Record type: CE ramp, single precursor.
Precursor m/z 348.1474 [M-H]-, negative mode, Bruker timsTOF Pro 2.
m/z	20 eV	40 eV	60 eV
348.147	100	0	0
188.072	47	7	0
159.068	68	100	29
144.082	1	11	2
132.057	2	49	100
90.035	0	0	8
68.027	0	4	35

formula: C19H19N5O2
smiles: c1(C)cc(C)cc(C(=O)NCC(=O)Nc2cccc(-n3cnnc3)c2)c1
name: 2-[(3,5-dimethylphenyl)formamido]-N-[3-(4H-1,2,4-triazol-4-yl)phenyl]acetamide
